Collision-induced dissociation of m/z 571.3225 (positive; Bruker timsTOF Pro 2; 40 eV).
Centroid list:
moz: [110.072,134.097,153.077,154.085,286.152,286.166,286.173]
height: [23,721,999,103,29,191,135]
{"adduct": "[2M+H]+", "formula": "C15H19N5O", "smiles": "CCn1cnnc1CNC(=O)N1CCc2ccccc2C1", "name": "N-[(4-ethyl-4H-1,2,4-triazol-3-yl)methyl]-1,2,3,4-tetrahydroisoquinoline-2-carboxamide"}
